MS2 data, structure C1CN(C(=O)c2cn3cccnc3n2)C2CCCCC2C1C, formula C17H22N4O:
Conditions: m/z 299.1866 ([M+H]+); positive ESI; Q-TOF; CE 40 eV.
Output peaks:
INTENSE (30-100%) at m/z 146.036 [C7H4N3O+].
MODERATE (5-30%) at m/z 175.063 [C8H7N4O+] 163.062 [C7H7N4O+].
FAINT (0-5%) at m/z 164.048 118.041 [C6H4N3+] 95.087 [C7H11+] 81.071 [C6H9+].
CCS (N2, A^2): 173.0
